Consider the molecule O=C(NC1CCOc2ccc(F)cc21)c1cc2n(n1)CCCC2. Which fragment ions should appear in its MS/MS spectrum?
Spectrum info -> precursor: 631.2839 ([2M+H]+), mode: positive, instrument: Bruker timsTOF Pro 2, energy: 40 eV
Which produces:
strong (>30%): 149.0713 [C8H9N2O+] 166.0983
medium (5-30%): 151.0558 [C9H8FO+] 316.1460 [C17H19FN3O2+]
Collision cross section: 236.2
